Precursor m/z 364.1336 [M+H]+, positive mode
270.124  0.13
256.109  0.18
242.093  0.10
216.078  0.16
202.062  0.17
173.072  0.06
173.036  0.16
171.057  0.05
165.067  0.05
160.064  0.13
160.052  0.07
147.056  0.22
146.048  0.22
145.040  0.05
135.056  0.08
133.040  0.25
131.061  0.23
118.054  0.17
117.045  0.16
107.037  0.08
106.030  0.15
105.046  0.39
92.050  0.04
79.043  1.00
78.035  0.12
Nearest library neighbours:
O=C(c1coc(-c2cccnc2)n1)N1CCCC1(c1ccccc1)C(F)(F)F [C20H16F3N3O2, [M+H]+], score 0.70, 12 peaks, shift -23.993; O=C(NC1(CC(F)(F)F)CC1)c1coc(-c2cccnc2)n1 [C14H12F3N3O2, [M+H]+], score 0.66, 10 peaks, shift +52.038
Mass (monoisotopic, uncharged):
363.1253
Formula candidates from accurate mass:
C18H17N7S (-0.8 ppm), C13H20F2N5O3P (-2.4 ppm), C17H21N3O4S (+2.9 ppm), C19H19F2NO4 (-5.2 ppm); 94 CHNOPSFCl formulas within 10 ppm
Give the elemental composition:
C17H21N3O4S
Q: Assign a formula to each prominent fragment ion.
147.056 C8H7N2O+, 133.040 C7H5N2O+, 131.061 C8H7N2+, 105.046 C6H5N2+, 79.043 C5H5N+
Connectivity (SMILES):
c1cncc(-c2nc(C(=O)N3CCS(=O)(=O)C(CC)(CC)C3)co2)c1
Which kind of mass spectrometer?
Bruker timsTOF Pro 2
Collision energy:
60 eV
Collision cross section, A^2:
197.1
